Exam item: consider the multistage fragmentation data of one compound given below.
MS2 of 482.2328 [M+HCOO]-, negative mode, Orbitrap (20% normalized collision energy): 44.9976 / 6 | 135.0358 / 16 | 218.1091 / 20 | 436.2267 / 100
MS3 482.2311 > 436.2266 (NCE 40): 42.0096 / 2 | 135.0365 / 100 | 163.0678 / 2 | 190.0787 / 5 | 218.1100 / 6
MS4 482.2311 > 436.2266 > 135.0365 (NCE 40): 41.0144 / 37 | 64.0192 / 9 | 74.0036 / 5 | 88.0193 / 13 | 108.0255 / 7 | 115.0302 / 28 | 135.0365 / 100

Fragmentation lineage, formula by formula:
C24H29FN7O3- -(CH2O2)-> C23H27FN7O-
1. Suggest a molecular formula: C23H28FN7O
2. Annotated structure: CC(C)(C)c1ccc(NC(=O)N2CCN(Cc3nnnn3-c3ccc(F)cc3)CC2)cc1
